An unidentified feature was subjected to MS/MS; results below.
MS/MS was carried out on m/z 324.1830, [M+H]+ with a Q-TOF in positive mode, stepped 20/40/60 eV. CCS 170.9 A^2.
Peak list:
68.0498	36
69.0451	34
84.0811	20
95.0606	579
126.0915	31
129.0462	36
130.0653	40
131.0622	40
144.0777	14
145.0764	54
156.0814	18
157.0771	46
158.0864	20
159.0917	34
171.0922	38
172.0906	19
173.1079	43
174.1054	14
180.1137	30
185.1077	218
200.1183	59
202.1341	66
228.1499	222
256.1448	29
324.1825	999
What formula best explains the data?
C18H21N5O
Predicted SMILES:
CC(C(=O)N1CCCN(c2ccccc2C#N)CC1)n1cccn1
